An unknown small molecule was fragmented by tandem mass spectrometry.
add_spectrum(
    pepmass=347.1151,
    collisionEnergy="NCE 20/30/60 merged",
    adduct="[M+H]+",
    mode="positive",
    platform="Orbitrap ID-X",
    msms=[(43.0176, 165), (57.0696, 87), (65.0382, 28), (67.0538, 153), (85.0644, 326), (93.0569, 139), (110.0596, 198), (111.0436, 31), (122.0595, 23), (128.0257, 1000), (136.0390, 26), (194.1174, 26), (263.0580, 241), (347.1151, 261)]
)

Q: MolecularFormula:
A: C18H19ClN2O3
Q: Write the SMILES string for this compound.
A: O=C(Nc1ccc(Cl)cc1)Nc1cccc(OCC2CCCO2)c1
Q: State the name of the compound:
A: N-(4-chlorophenyl)-N'-[3-(tetrahydro-2-furanylmethoxy)phenyl]urea
